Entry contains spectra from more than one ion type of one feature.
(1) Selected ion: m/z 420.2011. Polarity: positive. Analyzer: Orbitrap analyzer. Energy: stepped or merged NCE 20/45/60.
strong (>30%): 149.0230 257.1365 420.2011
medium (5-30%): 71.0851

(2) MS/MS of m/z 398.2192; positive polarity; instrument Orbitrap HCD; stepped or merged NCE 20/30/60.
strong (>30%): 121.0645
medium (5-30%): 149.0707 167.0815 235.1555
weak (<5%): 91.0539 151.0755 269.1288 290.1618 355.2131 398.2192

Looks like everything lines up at 397.2119 from 420.2011 as [M+Na]+; 397.2119 from 398.2192 as [M+H]+ neutral.
{"formula": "C21H27N5O3", "fragments": "from the [M+Na]+ precursor, 257.1365 C12H18N4NaO+", "smiles": "c1cc(CNC(=O)N2CCN(C(=O)c3cc4n(n3)CCCC4)CC2)ccc1OC"}
